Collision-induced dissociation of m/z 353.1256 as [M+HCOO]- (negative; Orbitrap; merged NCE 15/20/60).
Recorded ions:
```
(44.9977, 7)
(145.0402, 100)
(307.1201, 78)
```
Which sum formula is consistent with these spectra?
C17H16N4O2
Any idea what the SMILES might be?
c1(C(=O)NCCCn2cnc3ccccc3c2=O)ccncc1
